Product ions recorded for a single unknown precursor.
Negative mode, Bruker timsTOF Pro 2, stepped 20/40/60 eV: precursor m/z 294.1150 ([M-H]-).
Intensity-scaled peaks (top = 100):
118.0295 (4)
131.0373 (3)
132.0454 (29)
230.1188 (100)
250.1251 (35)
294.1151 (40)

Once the [M-H]- adduct is accounted for, M = 294.1150 + 1.0073 = 295.1223 Da.
Mass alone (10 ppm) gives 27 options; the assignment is C15H18FNO4, error +1.0 ppm, RDBE 7.
Product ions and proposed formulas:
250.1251 C14H17FNO2-, loss of carbon dioxide (CO2)
230.1188 C14H16NO2-, loss of CHFO2
132.0454 C8H6NO-, loss of C7H11FO3
131.0373 C8H5NO-, loss of C7H12FO3
118.0295 C7H4NO-, loss of C8H13FO3
Explained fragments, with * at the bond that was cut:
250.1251 *c1ccc(NC(=O)CCC2CCC(C)O2)c(F)c1
230.1188 *c1ccc(NC(=O)CCC2CCC(C)O2)c(*)c1
Answer: C15H18FNO4, CC1CCC(CCC(=O)Nc2ccc(C(=O)O)cc2F)O1
